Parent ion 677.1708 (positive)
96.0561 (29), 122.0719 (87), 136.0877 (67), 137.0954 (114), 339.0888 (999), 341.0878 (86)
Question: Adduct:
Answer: [2M+H]+
Question: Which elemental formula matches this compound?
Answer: C15H13F3N4S
Question: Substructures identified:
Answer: nitrile; thioether; benzene ring; trifluoromethyl
Question: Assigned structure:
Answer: Cc1nnc(CSc2ccc(C#N)c(C(F)(F)F)c2)n1C1CC1
Question: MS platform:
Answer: Bruker timsTOF Pro 2
Question: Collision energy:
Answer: 20/40/60 eV combined
Question: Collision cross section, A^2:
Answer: 226.7
